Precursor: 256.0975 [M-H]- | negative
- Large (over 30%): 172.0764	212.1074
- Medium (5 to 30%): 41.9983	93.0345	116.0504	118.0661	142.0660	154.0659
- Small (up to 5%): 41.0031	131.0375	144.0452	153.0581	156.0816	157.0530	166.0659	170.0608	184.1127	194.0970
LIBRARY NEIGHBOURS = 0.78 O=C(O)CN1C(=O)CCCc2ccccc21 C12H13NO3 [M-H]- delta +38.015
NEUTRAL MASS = 257.1052
FORMULA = C15H15NO3
DIAGNOSTIC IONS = 41.9983 = cyanate
SMILES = O=C(O)C1CN(C(=O)C2CC23CC3)c2ccccc21
INSTRUMENT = Orbitrap ID-X, MSn scans merged into one pseudo-MS2
COLLISION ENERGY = stepped or merged NCE 15/20/40/60
